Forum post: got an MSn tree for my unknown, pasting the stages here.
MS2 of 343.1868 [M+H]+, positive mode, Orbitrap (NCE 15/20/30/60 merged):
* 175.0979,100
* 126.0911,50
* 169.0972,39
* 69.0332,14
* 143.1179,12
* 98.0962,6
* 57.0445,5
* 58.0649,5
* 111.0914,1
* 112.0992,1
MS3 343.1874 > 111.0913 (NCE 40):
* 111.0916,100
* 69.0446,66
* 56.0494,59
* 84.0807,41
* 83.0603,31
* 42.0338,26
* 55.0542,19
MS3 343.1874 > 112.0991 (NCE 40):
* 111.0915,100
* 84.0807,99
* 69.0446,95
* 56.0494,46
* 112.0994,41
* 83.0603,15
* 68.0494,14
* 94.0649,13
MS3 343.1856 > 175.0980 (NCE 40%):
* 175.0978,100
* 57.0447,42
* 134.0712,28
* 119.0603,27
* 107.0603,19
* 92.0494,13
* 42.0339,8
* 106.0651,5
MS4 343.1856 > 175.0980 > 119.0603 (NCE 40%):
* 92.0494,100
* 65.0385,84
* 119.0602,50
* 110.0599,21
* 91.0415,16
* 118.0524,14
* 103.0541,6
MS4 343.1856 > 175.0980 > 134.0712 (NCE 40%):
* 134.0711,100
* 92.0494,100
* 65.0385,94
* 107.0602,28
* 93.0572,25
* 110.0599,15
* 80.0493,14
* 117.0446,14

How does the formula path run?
C17H23N6O2+ -(C11H12N4O2)-> C6H11N2+
C17H23N6O2+ -(C11H11N4O2)-> C6H12N2+
C17H23N6O2+ -(C8H12N2O2)-> C9H11N4+ -(C2H4N2)-> C7H7N2+
C17H23N6O2+ -(C8H12N2O2)-> C9H11N4+ -(C2H3N)-> C7H8N3+
Q: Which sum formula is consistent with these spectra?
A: C17H22N6O2
Q: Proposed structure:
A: c1ccc(NC(=O)NC(C)CN2CCCC2=O)cc1-c1n[nH]c(C)n1
